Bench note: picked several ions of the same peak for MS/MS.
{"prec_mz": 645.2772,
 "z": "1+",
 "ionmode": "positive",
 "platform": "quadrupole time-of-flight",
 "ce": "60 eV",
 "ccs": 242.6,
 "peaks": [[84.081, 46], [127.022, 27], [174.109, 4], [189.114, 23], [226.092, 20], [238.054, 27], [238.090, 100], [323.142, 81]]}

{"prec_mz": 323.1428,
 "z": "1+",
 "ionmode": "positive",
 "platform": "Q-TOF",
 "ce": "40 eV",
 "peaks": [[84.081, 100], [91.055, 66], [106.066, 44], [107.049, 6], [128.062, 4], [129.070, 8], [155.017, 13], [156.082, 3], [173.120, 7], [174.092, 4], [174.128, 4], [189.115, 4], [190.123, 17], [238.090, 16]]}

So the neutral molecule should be 322.1350 from 645.2772 as [2M+H]+; 322.1355 from 323.1428 as [M+H]+.
formula: C16H22N2O3S
fragments: from the [2M+H]+ precursor, 323.142 C16H23N2O3S+, 238.090 C12H16NO2S+, 238.054 C11H12NO3S+, 127.022 C6H7OS+, 84.081 C5H10N+
smiles: O=C(NCc1cccc(S(=O)(=O)N2CCCCC2)c1)C1CC1
